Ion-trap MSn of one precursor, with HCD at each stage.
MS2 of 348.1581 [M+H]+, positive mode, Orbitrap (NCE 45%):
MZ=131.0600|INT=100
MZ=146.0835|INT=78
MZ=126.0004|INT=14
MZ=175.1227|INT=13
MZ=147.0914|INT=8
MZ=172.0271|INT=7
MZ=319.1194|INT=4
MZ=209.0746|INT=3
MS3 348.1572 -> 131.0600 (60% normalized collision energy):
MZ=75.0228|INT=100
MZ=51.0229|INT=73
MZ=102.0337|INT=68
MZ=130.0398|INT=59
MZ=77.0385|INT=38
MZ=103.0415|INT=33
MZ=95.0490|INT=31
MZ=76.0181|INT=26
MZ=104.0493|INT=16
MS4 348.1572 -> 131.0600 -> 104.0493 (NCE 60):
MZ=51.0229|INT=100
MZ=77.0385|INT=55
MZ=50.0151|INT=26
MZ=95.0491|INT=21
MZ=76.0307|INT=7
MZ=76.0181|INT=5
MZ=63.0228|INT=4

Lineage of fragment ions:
C17H23ClN5O+ -(C9H16ClN3O)-> C8H7N2+ -(CHN)-> C7H6N+
Formula	C17H22ClN5O
Smiles	CCN(CC)c1ccc(C=NNC(=O)c2c(Cl)c(C)nn2C)cc1
Name	4-chloro-N'-[4-(diethylamino)benzylidene]-1,3-dimethyl-1H-pyrazole-5-carbohydrazide
